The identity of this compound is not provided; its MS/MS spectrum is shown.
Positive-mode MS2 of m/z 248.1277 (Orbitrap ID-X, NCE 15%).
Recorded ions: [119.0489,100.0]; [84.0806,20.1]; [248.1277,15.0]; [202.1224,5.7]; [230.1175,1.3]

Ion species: [M+H]+
Monoisotopic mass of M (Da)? 247.1208
Identify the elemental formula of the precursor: C14H18NO3+
Losses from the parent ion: CH2O2 (formic acid (or H2O + CO)) to 202.1224
Key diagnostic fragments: 84.0806 = tetrahydropyridinium (piperidine type)
Q: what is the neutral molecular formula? C14H17NO3
Index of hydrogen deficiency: 7
Write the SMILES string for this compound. Cc1ccc(C(=O)N2CCCCC2C(=O)O)cc1
Identify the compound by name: 1-(4-METHYLBENZOYL)PIPERIDINE-2-CARBOXYLIC ACID
